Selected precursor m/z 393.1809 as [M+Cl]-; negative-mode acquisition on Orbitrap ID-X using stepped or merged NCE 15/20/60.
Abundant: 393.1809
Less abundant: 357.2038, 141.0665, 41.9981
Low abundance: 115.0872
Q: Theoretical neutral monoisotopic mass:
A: 358.2117
Q: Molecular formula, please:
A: C18H26N6O2
Q: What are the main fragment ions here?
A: 357.2038 C18H25N6O2-; 115.0872 C5H11N2O-; 41.9981 CNO-
Q: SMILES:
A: c1c(C)ccnc1-n1ncc(NC(=O)NC(CCC)C(N)=O)c1CCC
